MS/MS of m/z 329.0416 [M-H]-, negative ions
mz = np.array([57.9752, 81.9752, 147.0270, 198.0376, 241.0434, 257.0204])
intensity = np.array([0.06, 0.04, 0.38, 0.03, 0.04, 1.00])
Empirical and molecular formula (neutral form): C16H14N2O2S2
functional_groups: carboxylic acid, thioether, benzene ring, thiophene, pyrimidine
Best-matching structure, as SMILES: Cc1ccc(-c2csc3ncnc(SCCC(=O)O)c23)cc1
Compound: TTP 22
Instrument: Orbitrap ID-X
Which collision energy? merged NCE 15/20/60
